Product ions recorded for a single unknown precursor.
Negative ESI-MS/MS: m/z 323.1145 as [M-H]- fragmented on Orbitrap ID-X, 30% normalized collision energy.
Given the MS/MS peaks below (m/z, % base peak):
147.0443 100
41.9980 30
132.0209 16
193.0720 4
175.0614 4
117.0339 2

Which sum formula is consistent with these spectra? C17H16N4O3
Inferred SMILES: c12cccc(OC)c1oc(C(=O)NC1CN(c3cnccn3)C1)c2
